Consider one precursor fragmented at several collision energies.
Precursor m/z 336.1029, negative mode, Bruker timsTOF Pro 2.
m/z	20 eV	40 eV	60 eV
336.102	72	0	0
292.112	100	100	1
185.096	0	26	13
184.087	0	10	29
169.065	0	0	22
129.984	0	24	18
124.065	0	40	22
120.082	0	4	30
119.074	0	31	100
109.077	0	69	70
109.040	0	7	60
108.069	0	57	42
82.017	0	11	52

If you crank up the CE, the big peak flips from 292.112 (C14H18N3O2S-) to 119.074 (C8H9N-).
Q: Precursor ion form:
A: [M-H]-
Q: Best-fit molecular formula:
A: C15H19N3O4S
Q: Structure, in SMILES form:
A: Cc1cc(C)c(C(=O)O)c(NS(=O)(=O)c2cn(C(C)C)cn2)c1
